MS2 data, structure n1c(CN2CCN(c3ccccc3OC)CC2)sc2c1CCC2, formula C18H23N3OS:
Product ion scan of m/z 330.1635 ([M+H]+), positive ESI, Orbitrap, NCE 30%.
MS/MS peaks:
#Product m/z	RelativeIntensity [%]	Annotation
70.0649	4	C4H8N+
138.0369	100	C7H8NS+
150.0911	17	C9H12NO+
190.1099	4	C11H14N2O+
191.1177	14	C11H15N2O+
192.1254	23	C11H16N2O+
193.1332	19	C11H17N2O+
205.1333	50	C12H17N2O+
215.1181	2
330.1631	33	C18H24N3OS+
